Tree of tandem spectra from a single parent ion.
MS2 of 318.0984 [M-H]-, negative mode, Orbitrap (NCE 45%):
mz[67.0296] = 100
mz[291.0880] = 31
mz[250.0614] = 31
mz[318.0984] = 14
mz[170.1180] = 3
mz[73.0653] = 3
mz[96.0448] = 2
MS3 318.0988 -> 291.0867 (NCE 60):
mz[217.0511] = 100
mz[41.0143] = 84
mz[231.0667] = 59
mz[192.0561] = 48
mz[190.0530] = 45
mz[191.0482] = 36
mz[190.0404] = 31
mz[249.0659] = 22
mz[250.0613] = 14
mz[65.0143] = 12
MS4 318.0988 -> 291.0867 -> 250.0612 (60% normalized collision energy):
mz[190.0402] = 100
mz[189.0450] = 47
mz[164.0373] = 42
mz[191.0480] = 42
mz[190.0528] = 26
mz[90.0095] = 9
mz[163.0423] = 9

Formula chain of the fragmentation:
C17H12N5O2- -(CHN)-> C16H11N4O2- -(C2H3N)-> C14H8N3O2-
1. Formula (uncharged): C17H13N5O2
2. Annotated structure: c1cnc(N)nc1-c1nc(C(=O)OC)cc2c1[nH]c1ccccc12
